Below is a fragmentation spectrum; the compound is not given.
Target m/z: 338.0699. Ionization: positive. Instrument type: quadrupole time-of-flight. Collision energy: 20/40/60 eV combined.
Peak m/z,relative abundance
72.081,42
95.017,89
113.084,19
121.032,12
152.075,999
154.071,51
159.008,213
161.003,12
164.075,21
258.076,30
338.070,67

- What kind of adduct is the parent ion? [M+H]+
- Can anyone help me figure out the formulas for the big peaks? 258.076 C12H14F2NOS+; 152.075 C5H14NO2S+; 95.017 C2H7O2S+; 72.081 C4H10N+
- Determine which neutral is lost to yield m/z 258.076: CH4O2S
- Provide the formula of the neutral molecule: C13H17F2NO3S2
- Give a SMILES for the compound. CC(CS(C)(=O)=O)N(C)C(=O)CSc1ccc(F)c(F)c1
